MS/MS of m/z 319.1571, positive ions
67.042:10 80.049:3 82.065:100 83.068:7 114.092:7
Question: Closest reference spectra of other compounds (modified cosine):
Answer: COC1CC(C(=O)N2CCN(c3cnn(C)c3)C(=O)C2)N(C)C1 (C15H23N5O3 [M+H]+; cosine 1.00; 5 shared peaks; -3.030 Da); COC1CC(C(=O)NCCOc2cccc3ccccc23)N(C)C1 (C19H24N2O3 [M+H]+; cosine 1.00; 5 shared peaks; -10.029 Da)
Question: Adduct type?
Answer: [M+H]+
Question: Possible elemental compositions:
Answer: C15H26O5S (-0.9 ppm), C16H19FN4O2 (+1.9 ppm), C15H24ClFN2O2 (-3.8 ppm), C14H18F4N4 (+9.6 ppm); 37 CHNOPSFCl formulas within 10 ppm
Question: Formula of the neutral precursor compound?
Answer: C16H19FN4O2
Question: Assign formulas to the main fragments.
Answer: 114.092 C6H12NO+; 82.065 C5H8N+; 67.042 C4H5N+
Question: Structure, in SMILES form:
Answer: COC1CC(C(=O)Nc2cnn(-c3ccccc3F)c2)N(C)C1
Question: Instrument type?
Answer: Bruker timsTOF Pro 2
Question: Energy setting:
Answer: 60 eV
Question: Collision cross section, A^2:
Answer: 175.6
